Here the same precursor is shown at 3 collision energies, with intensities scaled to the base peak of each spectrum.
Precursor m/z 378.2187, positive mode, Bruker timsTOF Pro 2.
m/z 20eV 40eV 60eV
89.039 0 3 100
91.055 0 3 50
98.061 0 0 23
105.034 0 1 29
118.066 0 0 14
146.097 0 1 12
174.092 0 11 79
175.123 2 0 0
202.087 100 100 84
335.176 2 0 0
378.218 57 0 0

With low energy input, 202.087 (C12H12NO2+) is the prominent product ion; with high energy input, 89.039 (C7H5+) is.
1. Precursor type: [M+H]+
2. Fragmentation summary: 202.087 C12H12NO2+; 174.092 C11H12NO+; 146.097 C10H12N+; 118.066 C8H8N+; 105.034 C7H5O+; 98.061 C5H8NO+; 91.055 C7H7+; 89.039 C7H5+
3. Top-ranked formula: C23H27N3O2
4. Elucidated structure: Cc1ccccc1N1CCN(C(=O)c2ccc(CN3CCCC3=O)cc2)CC1
